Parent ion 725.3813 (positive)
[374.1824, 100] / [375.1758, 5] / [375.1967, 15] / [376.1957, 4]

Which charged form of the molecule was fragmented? [2M+Na]+. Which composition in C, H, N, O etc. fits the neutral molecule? C21H25N3O2. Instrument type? Bruker timsTOF Pro 2. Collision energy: 40 eV.
